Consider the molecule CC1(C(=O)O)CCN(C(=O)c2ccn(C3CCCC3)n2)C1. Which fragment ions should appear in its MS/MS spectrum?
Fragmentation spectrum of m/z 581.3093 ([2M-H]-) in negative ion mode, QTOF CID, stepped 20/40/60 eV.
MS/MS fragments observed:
135.0925   0.09 C8H11N2-, 178.0984   0.03 C9H12N3O-, 246.1617   0.08 C14H20N3O-, 290.1515   1.00 C15H20N3O3-.
Collision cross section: 226.3
